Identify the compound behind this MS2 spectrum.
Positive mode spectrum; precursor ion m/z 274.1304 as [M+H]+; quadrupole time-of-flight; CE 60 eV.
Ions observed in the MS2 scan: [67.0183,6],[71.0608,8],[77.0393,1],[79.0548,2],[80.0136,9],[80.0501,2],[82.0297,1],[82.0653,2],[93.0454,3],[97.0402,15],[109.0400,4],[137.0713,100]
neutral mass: 273.1226
fragments: 137.0713 C7H9N2O+, 97.0402 C4H5N2O+, 80.0136 C4H2NO+
formula: C13H15N5O2
rdbe: 9
smiles: Cc1nccnc1C(=O)NCc1cc2n(n1)CCCO2
